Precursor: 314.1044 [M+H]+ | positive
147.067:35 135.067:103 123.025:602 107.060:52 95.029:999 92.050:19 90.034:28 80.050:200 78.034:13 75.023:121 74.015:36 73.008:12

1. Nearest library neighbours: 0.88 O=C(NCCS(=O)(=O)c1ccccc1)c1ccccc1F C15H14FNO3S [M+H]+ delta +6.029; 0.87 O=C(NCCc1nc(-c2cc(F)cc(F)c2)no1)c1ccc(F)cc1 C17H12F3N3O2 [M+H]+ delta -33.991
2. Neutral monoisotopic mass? 313.0975
3. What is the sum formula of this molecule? C15H12FN5O2
4. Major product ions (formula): 123.025 C7H4FO+; 95.029 C6H4F+; 75.023 C6H3+
5. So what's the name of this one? N-(1H-1,2,3-benzotriazol-5-yl)-2-[(3-fluorophenyl)formamido]acetamide
6. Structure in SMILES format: O=C(CNC(=O)c1cccc(F)c1)Nc1ccc2[nH]nnc2c1
7. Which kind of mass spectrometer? Bruker timsTOF Pro 2
8. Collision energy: 60 eV
9. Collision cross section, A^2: 180.4
